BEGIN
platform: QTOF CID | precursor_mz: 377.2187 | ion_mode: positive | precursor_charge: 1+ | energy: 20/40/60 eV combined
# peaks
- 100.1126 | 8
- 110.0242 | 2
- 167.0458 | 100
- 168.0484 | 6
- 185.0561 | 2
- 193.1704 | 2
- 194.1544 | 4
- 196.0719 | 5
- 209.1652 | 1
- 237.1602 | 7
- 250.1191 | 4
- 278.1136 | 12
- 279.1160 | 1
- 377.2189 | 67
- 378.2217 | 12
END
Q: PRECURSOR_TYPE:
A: [M+H]+
Q: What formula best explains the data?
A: C19H28N4O4
Q: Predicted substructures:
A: amide; piperidine; pyrimidine
Q: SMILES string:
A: CC1CCN(C(=O)C2CCN(C(=O)c3cn(C)c(=O)n(C)c3=O)CC2)CC1
Q: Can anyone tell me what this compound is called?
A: 1,3-dimethyl-5-[4-(4-methylpiperidine-1-carbonyl)piperidine-1-carbonyl]-1,2,3,4-tetrahydropyrimidine-2,4-dione
